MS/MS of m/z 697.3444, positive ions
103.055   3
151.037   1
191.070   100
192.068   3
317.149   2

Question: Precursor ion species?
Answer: [2M+H]+
Question: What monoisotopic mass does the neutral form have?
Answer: 348.1685
Question: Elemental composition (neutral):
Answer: C18H24N2O5
Question: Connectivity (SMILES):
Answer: COCC1(C(N)=O)CCCN1C(=O)c1ccc(OC2CC2)cc1OC
Question: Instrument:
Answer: Bruker timsTOF Pro 2
Question: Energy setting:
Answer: 60 eV
Question: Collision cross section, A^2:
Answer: 262.8
